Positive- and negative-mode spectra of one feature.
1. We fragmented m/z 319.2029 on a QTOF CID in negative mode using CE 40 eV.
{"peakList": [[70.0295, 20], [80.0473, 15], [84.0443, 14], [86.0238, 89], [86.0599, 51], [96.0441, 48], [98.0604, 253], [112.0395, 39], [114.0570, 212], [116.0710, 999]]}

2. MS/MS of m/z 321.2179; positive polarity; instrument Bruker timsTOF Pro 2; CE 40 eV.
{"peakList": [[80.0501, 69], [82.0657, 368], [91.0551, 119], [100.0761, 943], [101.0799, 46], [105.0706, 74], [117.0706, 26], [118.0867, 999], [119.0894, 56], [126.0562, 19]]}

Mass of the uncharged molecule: 320.2102 from 319.2029 as [M-H]-; 320.2106 from 321.2179 as [M+H]+.
FORMULA	C18H28N2O3
FRAGMENTS	from the [M+H]+ precursor, 118.0867 C5H12NO2+, 105.0706 C8H9+, 100.0761 C5H10NO+, 91.0551 C7H7+, 82.0657 C5H8N+
SMILES	CC(C)C(CNC(=O)N1CC(O)CC1CO)Cc1ccccc1
